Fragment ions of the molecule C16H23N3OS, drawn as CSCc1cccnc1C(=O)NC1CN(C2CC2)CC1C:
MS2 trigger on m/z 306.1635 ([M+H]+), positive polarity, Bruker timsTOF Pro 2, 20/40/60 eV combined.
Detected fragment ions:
Big peaks	124.1126 [C8H14N+], 306.1640 [C16H24N3OS+]
Mid-size peaks	92.0496 [C6H6N+], 94.0654 [C6H8N+], 108.0812 [C7H10N+], 138.0377 [C7H8NS+], 166.0328 [C8H8NOS+], 167.1187 [C9H15N2O+]
Small peaks	82.0651 [C5H8N+], 109.0884 [C7H11N+], 122.0971 [C8H12N+]
